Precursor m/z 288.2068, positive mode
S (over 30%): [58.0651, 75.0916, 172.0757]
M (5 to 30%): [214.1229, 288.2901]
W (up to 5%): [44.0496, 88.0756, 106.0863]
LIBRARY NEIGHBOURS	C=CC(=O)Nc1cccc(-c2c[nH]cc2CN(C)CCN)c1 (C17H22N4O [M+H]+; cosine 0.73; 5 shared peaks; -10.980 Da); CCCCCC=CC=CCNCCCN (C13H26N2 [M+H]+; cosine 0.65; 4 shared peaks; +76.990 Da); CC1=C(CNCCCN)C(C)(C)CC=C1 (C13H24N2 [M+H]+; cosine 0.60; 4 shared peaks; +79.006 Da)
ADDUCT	[M+H]+
FORMULA	C17H25N3O
FRAGMENTS	172.0757 C11H10NO+; 75.0916 C3H11N2+; 58.0651 C3H8N+
SMILES	CC(C)Oc1ccc(-c2c[nH]cc2CN(C)CCN)cc1
INSTRUMENT	Orbitrap ID-X
COLLISION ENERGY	30% (normalized)
